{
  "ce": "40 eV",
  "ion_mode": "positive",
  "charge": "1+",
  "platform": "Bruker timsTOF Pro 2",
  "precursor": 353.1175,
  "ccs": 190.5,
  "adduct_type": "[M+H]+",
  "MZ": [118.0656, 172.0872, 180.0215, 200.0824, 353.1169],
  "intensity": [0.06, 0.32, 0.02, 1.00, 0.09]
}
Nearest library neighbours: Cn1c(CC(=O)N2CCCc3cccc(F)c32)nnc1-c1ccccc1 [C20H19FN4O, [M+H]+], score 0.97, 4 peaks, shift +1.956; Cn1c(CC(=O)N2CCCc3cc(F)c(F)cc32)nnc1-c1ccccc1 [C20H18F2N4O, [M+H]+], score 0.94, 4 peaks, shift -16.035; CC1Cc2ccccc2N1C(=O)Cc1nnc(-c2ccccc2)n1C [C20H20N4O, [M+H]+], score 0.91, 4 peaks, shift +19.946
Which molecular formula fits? C19H17ClN4O
Proposed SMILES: Cn1c(CC(=O)N2CCc3ccc(Cl)cc32)nnc1-c1ccccc1
